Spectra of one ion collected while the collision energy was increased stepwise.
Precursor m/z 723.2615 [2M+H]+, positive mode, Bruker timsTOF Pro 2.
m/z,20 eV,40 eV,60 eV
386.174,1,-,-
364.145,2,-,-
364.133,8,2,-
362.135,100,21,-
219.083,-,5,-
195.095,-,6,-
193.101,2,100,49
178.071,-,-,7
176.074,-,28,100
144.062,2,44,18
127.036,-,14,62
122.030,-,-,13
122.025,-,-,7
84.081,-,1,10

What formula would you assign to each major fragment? 144.062 C7H8F2N+, 84.081 C5H10N+
Proposed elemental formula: C15H21F2N3O3S
Structure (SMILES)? CCS(=O)(=O)N1CCC(NC(=O)NCc2ccc(F)cc2F)CC1
Annotated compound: 1-[(2,4-difluorophenyl)methyl]-3-[1-(ethanesulfonyl)piperidin-4-yl]urea
